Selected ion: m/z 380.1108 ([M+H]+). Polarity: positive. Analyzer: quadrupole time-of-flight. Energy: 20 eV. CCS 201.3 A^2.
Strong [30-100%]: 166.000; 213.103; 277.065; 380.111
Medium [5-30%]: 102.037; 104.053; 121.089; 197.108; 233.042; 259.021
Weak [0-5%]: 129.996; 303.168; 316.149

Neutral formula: C17H21N3O3S2. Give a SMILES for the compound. Cc1ccc(NC(=O)c2cc(S(=O)(=O)N3CCSCC3)c[nH]2)cc1C.
